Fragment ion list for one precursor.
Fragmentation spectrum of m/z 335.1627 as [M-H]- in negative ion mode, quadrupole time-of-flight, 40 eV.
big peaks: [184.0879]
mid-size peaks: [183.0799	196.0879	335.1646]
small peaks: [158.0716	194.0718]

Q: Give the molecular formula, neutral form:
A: C18H20N6O
Q: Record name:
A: 5-[1-(1,5-dimethyl-1H-pyrazole-3-carbonyl)pyrrolidin-2-yl]-3-phenyl-1H-1,2,4-triazole
Q: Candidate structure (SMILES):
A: Cc1cc(C(=O)N2CCCC2c2nc(-c3ccccc3)n[nH]2)nn1C
